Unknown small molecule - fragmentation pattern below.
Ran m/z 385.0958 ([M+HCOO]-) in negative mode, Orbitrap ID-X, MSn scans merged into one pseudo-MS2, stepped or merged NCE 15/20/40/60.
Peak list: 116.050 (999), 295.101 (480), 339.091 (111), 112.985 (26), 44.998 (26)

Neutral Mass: 340.0979
Precursor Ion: C20H18ClN2O4-
Fragments: 339.091 C19H16ClN2O2-, 295.101 C18H16ClN2-, 116.050 C8H6N-
Neutral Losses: CH2O2 (formic acid from the adduct) to 339.091
Formula: C19H17ClN2O2
Rdbe: 12
Groups: lactam, alcohol, benzene ring, indole, aryl chloride
Smiles: CCCN1C(=O)C(O)(c2c[nH]c3ccccc23)c2cc(Cl)ccc21
